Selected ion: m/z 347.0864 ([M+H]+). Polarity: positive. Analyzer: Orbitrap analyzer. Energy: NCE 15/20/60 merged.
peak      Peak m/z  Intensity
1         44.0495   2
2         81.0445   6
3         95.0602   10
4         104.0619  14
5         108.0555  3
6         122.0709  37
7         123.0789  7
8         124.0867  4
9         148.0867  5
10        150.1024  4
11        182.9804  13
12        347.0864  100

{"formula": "C16H19BrN4", "smiles": "Brc1ccc(CCN2CCN(c3ccncn3)CC2)cc1"}
